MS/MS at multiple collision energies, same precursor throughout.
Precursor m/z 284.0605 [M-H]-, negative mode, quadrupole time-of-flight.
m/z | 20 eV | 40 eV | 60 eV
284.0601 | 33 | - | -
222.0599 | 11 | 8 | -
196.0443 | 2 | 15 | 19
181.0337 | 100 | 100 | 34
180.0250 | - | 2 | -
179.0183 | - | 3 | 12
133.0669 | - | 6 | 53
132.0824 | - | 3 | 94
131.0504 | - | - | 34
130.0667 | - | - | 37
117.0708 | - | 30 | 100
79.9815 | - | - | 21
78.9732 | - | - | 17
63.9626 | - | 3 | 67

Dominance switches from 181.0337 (C9H9O2S-) to 117.0708 (C9H9-) across the collision energy range.
1. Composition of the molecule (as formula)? C12H15NO5S
2. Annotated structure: O=C(O)C(CO)NS(=O)(=O)c1ccc2c(c1)CCC2
3. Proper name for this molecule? 2-(2,3-dihydro-1H-indene-5-sulfonamido)-3-hydroxypropanoic acid
